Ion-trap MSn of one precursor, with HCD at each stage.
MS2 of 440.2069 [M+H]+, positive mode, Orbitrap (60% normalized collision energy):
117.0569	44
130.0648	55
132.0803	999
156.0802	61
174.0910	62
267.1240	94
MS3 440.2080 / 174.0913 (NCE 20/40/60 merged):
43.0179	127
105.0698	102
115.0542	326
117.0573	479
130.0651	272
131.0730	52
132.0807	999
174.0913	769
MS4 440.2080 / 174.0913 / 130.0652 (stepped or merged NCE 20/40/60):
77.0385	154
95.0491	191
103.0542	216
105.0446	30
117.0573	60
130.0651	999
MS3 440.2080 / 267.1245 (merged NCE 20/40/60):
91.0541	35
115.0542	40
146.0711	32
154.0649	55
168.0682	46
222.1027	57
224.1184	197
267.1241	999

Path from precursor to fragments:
C26H26N5O2+, minus C15H14N4O gives C11H12NO+, minus C2H4O gives C9H8N+
C26H26N5O2+, minus C11H11NO gives C15H15N4O+
formula	C26H25N5O2
smiles	CC(=O)N1CCC(NC(=O)c2cc(-c3ccccc3)nc3c2c(C)nn3C)c2ccccc21
